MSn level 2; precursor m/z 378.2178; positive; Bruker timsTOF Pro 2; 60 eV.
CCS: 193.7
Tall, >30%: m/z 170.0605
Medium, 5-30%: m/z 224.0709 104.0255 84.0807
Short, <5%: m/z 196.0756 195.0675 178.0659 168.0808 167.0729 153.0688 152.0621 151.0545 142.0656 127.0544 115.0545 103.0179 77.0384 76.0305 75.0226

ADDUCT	[M+H]+
NEUTRAL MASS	377.2103
PRECURSOR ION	C23H28N3O2+
FRAGMENTS	224.0709 C14H10NO2+; 196.0756 C13H10NO+; 170.0605 C11H8NO+; 168.0808 C12H10N+; 84.0807 C5H10N+
FORMULA	C23H27N3O2
RDBE	12
GROUPS	amide; tertiary amine; benzene ring; pyrrolidine
SMILES	O=C(Nc1ccccc1)c1cccc(C(=O)N2CCC(CN3CCCC3)C2)c1
